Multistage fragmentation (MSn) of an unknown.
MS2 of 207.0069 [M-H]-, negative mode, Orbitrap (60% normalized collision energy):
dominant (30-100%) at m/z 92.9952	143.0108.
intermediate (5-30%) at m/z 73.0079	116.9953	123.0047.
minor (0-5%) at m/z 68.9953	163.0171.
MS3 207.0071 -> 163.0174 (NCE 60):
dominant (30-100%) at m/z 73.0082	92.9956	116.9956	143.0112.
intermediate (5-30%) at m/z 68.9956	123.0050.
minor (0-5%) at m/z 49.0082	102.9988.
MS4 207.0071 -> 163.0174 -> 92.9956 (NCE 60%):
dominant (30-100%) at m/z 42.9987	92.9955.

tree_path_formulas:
C8H3F4O2- -(CO2)-> C7H3F4-
Provide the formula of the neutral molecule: C8H4F4O2. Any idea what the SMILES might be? O=C(O)c1c(F)cccc1C(F)(F)F. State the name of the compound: 2-Fluoro-6-(trifluoromethyl)benzoic acid.
